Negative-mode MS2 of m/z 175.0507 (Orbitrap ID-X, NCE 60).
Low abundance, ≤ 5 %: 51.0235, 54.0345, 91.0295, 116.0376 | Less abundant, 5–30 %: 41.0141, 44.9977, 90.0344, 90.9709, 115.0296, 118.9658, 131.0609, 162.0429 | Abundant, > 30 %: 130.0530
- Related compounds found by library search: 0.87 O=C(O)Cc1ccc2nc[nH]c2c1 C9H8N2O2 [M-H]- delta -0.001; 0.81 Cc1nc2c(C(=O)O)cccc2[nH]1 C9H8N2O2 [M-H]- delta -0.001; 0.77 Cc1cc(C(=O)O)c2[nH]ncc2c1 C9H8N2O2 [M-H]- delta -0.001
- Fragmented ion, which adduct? [M-H]-
- From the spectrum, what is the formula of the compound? C9H8N2O2
- What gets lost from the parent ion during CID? CO2 (carbon dioxide) to 131.0609
- Note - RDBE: 7
- What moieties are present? carboxylic acid; pyridine; imidazole
- Canonical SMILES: Cc1c(C(=O)O)ccc2cncn12
